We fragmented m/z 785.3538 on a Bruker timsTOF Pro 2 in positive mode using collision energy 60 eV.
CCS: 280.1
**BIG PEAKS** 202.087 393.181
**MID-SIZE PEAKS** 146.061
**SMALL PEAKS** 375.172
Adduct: [2M+H]+
Formula: C23H24N2O4
Name: (3S,4R)-4-phenyl-1-(1-propanoyl-2,3-dihydro-1H-indole-5-carbonyl)pyrrolidine-3-carboxylic acid
Smiles: CCC(=O)N1CCc2cc(C(=O)N3CC(C(=O)O)C(c4ccccc4)C3)ccc21
